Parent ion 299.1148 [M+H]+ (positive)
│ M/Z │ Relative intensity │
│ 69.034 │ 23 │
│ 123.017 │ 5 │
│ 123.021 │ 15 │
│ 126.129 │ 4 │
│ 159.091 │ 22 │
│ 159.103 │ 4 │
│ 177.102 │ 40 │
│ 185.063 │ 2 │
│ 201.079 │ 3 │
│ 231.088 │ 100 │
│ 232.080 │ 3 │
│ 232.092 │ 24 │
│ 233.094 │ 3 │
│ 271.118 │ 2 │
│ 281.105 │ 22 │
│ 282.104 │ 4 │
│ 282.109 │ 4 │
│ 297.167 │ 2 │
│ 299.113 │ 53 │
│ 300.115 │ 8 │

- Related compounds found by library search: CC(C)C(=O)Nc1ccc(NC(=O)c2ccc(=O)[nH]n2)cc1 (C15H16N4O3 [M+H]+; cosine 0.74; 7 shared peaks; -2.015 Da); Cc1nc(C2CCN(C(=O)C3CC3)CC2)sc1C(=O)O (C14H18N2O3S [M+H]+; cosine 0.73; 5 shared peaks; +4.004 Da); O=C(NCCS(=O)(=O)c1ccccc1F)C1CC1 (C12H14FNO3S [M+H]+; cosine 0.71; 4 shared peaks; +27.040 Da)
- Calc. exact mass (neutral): 298.1066
- Deduce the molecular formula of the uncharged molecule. C15H14N4O3
- NEUTRAL_LOSSES: H2O (water) to 281.105
- Molecular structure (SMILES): O=C(Nc1cccc(NC(=O)C2CC2)c1)c1ccc(=O)[nH]n1
- Which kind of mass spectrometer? Bruker timsTOF Pro 2
- Collision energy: 20 eV
- CCS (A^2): 174.5
